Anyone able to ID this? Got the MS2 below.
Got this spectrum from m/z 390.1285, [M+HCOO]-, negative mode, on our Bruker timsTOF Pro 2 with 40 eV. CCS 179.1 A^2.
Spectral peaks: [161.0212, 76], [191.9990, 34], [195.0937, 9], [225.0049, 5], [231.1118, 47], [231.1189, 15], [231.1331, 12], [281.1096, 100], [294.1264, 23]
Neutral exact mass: 345.1300. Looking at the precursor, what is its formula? C16H19F3N3O5-. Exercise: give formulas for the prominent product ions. 294.1264 C14H17FN3O3-; 281.1096 C14H15F2N2O2-; 231.1118 C11H14F3N2-. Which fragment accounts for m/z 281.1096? C14H15F2N2O2-. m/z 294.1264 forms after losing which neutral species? C2H2F2O2. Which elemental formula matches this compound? C15H18F3N3O3. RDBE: 7. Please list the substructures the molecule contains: amide, urea, benzene ring, piperidine, aryl fluoride. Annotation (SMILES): NC(=O)NCC1CCCCN1C(=O)c1ccc(OC(F)F)cc1F. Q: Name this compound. ({1-[4-(difluoromethoxy)-2-fluorobenzoyl]piperidin-2-yl}methyl)urea.
